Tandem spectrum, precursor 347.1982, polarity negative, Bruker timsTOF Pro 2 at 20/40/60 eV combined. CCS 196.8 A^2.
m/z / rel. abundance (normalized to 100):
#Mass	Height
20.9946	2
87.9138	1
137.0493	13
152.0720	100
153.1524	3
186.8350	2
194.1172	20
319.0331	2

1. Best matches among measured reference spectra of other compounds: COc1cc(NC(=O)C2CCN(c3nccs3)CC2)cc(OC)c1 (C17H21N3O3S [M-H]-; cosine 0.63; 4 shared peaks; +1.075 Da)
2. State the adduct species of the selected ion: [M-H]-
3. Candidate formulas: C12H28N8O2S (-0.3 ppm), C19H28N2O4 (+1.6 ppm), C24H28O2 (-9.9 ppm), C22H30ClF (+10.0 ppm); 31 CHNOPSFCl formulas within 10 ppm
4. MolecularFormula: C19H28N2O4
5. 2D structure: C(=O)(CC1(C(=O)Nc2cc(OC)cc(OC)c2)CCCC1)NC(C)C
